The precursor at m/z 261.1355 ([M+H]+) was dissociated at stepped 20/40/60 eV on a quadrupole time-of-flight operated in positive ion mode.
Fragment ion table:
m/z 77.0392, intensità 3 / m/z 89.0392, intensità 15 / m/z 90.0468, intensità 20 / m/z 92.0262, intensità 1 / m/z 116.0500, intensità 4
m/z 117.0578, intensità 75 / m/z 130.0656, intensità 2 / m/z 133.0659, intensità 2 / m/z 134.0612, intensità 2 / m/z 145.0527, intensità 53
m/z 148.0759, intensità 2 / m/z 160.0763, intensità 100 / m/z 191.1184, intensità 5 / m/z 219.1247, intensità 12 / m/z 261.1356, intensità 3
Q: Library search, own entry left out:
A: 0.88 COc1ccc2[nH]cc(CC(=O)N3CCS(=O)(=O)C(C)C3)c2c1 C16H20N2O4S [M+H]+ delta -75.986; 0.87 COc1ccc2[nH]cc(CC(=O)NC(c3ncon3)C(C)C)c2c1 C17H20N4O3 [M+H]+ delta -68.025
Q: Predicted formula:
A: C13H16N4O2
Q: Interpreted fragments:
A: 219.1247 C11H15N4O+; 90.0468 C7H6+; 89.0392 C7H5+
Q: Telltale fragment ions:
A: 77.0392 = phenyl
Q: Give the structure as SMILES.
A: COc1ccc(-n2cc(CN(C)C(C)=O)nn2)cc1
